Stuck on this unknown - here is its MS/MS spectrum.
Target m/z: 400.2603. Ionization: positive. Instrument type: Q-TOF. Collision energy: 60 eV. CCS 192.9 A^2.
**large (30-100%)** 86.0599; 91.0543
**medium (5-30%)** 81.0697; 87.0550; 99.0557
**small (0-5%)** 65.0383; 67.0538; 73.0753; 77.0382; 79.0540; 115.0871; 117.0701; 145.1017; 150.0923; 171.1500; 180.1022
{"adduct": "[M+H]+", "formula": "C23H33N3O3", "smiles": "CC(=O)N1CCN(C(=O)NC(c2ccccc2)C2CCC2)CCC12CCOCC2", "name": "7-acetyl-N-[cyclobutyl(phenyl)methyl]-3-oxa-7,10-diazaspiro[5.6]dodecane-10-carboxamide"}
